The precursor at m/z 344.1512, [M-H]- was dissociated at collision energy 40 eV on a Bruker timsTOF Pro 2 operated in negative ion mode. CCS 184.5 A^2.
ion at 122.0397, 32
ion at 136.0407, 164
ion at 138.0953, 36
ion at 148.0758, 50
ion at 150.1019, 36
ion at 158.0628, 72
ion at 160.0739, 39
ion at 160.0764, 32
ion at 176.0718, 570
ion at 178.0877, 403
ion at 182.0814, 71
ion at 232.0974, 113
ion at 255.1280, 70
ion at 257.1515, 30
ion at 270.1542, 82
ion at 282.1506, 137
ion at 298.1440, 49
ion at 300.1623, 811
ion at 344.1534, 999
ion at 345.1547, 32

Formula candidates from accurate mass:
C16H24FNO6 (-0.8 ppm), C10H25F2N7S2 (+1.1 ppm), C19H23NO5 (+2.5 ppm), C11H28ClN5O3S (-4.8 ppm), C18H24N3O2P (-6.2 ppm); 47 CHNOPSFCl formulas within 10 ppm
Formula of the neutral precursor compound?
C19H23NO5
Enter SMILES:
O=C(O)C12CCC(C(=O)NCc3ccc4c(c3)OCCCO4)(CC1)C2
